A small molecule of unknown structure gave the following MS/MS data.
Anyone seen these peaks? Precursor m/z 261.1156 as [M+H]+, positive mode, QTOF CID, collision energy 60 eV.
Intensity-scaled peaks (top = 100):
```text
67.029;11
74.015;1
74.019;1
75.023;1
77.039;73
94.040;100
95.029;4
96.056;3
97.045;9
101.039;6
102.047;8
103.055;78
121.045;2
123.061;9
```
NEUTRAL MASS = 260.1073
PRECURSOR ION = C13H14FN4O+
FRAGMENTS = 103.055 C8H7+; 94.040 C4H4N3+; 77.039 C6H5+
DIAGNOSTIC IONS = 77.039 = phenyl
FORMULA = C13H13FN4O
RDBE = 9
GROUPS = amide; aniline nitrogen; benzene ring; aryl fluoride
SMILES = c1(F)ccccc1CCNC(=O)c1nccnc1N
